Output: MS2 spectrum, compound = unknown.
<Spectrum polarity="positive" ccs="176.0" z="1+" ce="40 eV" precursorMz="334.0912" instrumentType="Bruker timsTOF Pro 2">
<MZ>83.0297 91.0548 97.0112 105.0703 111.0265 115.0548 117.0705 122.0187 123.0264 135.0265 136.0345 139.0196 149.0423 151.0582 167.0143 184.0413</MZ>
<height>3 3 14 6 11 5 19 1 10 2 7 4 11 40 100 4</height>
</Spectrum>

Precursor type [M+H]+; M(neutral) = 334.0912 - 1.0073 = 333.0839 Da.
Formula: C17H16FNO3S, +1.3 ppm, RDBE 10 (one of 75 candidates at 10 ppm).
Working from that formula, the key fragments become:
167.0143 C8H4FO3+, loss of C9H13NS
151.0582 C9H11S+, loss of C8H6FNO3
149.0423 C9H9S+, loss of C8H8FNO3
136.0345 C8H8S+, loss of C9H9FNO3
123.0264 C7H7S+, loss of C10H10FNO3
111.0265 C6H7S+, loss of C11H10FNO3
97.0112 C5H5S+, loss of C12H12FNO3
Substructures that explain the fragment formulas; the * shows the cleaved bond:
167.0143 *C(=O)c1ccc(C(=O)O)cc1F
151.0582 *CCc1sccc1C(*)CC
149.0423 *CCc1sccc1C(*)CC
136.0345 *Cc1sccc1C(*)CC
Final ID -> c1(C(=O)O)ccc(C(=O)N2CCc3sccc3C2CC)c(F)c1 | C17H16FNO3S
